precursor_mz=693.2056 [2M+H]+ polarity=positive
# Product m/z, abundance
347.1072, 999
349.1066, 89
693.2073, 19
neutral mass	346.0987
formula	C17H18N2O4S
instrument	Bruker timsTOF Pro 2
collision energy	20 eV
ccs	246.5
